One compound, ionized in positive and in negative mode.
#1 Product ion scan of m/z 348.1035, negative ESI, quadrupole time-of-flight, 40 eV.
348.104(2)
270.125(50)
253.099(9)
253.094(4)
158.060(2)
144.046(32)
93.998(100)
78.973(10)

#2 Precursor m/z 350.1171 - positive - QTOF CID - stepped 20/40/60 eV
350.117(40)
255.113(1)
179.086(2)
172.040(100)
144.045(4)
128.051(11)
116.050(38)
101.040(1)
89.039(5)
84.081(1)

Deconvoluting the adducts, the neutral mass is 349.1108 from 348.1035 as [M-H]-; 349.1098 from 350.1171 as [M+H]+.
Suggest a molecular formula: C16H19N3O4S. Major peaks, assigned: from the [M-H]- precursor, 270.125 C15H16N3O2-, 253.099 C15H13N2O2-, 144.046 C9H6NO-, 93.998 CH4NO2S-, 78.973 HNO2S-. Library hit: N-[1-(2-oxo-1,2-dihydroquinoline-3-carbonyl)piperidin-3-yl]methanesulfonamide. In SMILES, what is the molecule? O=S(C)(=O)NC1CCCN(C(=O)c2cc3ccccc3[nH]c2=O)C1.
